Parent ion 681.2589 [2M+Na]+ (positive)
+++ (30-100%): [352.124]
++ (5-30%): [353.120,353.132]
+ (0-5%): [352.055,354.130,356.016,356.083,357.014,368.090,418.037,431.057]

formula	C15H18F3N3O2
instrument	Bruker timsTOF Pro 2
collision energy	20 eV
ccs	242.8
